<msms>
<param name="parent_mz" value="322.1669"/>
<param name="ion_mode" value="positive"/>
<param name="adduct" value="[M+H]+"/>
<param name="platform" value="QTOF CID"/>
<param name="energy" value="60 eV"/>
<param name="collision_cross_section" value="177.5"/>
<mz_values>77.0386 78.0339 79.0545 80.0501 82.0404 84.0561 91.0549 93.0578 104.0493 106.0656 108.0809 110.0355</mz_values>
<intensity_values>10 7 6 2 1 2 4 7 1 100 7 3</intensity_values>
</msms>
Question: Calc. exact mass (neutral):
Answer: 321.1590
Question: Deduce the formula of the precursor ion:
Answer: C18H20N5O+
Question: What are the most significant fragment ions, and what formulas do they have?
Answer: 108.0809 C7H10N+; 106.0656 C7H8N+; 77.0386 C6H5+
Question: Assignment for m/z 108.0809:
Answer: C7H10N+
Question: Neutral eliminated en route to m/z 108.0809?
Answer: C11H10N4O
Question: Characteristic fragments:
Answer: 77.0386 = phenyl
Question: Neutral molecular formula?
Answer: C18H19N5O
Question: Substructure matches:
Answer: urea; benzene ring; pyridine; pyrazole
Question: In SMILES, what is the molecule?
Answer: Cc1ccc(NC(=O)Nc2ccn(CCc3ccncc3)n2)cc1
